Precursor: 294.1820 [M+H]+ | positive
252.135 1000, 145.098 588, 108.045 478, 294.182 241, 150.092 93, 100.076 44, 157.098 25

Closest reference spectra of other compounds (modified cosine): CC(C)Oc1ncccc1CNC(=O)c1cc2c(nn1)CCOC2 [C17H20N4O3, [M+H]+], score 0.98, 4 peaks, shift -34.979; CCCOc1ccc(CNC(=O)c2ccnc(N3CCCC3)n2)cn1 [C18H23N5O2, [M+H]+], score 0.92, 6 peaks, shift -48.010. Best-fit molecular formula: C15H23N3O3. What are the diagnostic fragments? 100.076 = methylene-morpholinium. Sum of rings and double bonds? 6. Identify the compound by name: 4-methyl-N-{[6-(propan-2-yloxy)pyridin-3-yl]methyl}morpholine-2-carboxamide. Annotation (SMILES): CC(C)Oc1ccc(CNC(=O)C2CN(C)CCO2)cn1. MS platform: Bruker timsTOF Pro 2. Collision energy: 20 eV. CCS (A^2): 178.8.
